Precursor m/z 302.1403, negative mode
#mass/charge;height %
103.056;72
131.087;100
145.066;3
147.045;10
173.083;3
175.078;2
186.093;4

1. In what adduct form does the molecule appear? [M-H]-
2. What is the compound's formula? C17H21NO4
3. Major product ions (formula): 147.045 C9H7O2-; 131.087 C10H11-; 103.056 C8H7-
4. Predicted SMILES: O=C(O)CC1CN(C(=O)c2ccc(C3CCC3)cc2)CCO1
5. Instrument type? Bruker timsTOF Pro 2
6. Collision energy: 60 eV
7. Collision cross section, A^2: 181.0
